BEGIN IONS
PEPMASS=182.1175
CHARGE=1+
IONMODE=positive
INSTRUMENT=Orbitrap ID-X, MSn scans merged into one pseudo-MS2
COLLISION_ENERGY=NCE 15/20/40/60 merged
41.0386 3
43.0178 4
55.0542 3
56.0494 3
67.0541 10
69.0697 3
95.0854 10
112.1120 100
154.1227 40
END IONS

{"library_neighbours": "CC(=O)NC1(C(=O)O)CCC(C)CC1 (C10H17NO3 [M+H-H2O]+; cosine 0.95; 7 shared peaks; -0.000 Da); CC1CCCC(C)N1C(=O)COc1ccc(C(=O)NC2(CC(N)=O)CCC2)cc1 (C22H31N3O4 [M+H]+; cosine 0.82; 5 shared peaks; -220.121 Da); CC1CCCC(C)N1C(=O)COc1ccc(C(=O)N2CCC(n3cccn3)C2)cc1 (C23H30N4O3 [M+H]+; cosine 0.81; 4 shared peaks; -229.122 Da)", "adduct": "[M+H-H2O]+", "candidate_formulas": "C10H17NO3 (-0.3 ppm)", "formula": "C10H17NO3", "smiles": "CC(=O)NC1(C(=O)O)CCCCCC1"}
